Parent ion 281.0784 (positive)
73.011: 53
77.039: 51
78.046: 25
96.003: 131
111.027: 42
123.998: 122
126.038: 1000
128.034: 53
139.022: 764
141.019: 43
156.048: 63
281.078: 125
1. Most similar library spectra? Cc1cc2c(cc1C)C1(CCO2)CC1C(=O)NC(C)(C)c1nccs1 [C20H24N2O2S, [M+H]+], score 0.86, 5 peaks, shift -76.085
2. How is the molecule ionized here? [M+H]+
3. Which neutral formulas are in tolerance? C13H16N2OS2 (+2.6 ppm), C8H9ClN10 (+3.9 ppm), C12H21ClOS2 (-4.0 ppm), C9H13F5O4 (-8.1 ppm); 48 CHNOPSFCl formulas within 10 ppm
4. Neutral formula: C13H16N2OS2
5. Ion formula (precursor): C13H17N2OS2+
6. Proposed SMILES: CCc1ccc(C(=O)NCCc2nc(C)cs2)s1
7. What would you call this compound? 5-ethyl-N-[2-(4-methyl-1,3-thiazol-2-yl)ethyl]thiophene-2-carboxamide
8. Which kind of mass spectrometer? Bruker timsTOF Pro 2
9. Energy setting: 20/40/60 eV combined
10. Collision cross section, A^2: 164.4
